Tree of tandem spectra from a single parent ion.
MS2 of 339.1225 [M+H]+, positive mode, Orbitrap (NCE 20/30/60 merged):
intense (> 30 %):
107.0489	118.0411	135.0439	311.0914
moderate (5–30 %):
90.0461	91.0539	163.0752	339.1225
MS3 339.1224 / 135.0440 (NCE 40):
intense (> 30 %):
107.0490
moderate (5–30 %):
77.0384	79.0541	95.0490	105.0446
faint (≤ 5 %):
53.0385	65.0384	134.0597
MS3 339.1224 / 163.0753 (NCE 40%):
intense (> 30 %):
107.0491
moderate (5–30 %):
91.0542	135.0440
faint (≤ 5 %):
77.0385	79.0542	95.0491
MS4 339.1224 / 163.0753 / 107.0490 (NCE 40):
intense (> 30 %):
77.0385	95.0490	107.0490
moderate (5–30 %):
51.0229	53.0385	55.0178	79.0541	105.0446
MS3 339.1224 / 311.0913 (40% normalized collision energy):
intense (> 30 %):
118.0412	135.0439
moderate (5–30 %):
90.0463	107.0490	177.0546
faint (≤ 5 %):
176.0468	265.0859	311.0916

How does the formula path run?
C20H19O5+, minus C12H12O3 gives C8H7O2+
C20H19O5+, minus C10H8O3 gives C10H11O2+, minus C3H4O gives C7H7O+
C20H19O5+, minus C2H4 gives C18H15O5+
Q: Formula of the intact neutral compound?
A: C20H18O5
Q: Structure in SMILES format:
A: CCOC(=O)c1ccc(COc2ccc3c(C)cc(=O)oc3c2)cc1
